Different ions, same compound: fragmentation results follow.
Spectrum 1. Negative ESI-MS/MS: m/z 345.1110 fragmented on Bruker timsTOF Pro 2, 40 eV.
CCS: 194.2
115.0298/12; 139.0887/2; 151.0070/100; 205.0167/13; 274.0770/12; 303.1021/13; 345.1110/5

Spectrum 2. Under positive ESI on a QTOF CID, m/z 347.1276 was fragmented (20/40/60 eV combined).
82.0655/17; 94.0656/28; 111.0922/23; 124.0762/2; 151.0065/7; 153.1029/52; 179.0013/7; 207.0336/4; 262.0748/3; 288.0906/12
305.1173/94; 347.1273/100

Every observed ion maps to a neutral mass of 346.1183 from 345.1110 as [M-H]-, 346.1203 from 347.1276 as [M+H]+.
Empirical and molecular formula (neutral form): C17H19ClN4O2. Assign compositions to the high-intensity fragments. from the [M-H]- precursor, 303.1021 C15H16ClN4O-, 274.0770 C14H13ClN3O-, 205.0167 C10H6ClN2O-, 151.0070 C7H4ClN2-, 115.0298 C7H3N2-. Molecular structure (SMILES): C(#N)c1ccc(NC(=O)CCN2C3CCC2CC(=O)NC3)cc1Cl.
